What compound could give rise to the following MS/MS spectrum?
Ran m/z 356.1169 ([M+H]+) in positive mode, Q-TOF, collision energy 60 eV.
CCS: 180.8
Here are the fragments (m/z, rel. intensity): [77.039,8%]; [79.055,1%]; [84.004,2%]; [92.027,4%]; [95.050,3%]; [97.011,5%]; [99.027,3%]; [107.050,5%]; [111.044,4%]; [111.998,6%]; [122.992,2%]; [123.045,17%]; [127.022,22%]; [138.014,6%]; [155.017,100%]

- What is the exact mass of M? 355.1090
- What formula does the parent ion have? C16H22NO6S+
- What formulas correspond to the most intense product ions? 155.017 C7H7O2S+; 138.014 C7H6OS+; 127.022 C6H7OS+; 111.998 C5H4OS+; 107.050 C7H7O+; 97.011 C5H5S+; 92.027 C6H4O+; 77.039 C6H5+
- The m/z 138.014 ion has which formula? C7H6OS+
- m/z 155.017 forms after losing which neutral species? C9H15NO4
- Telltale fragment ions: 77.039 = phenyl
- Anyone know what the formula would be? C16H21NO6S
- Degree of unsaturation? 7
- Which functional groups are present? carboxylic acid; amide; methoxy; benzene ring; pyrrolidine
- Best-matching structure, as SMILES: O=C(C(C)CS(=O)(=O)c1ccc(OC)cc1)N1CCCC1C(=O)O
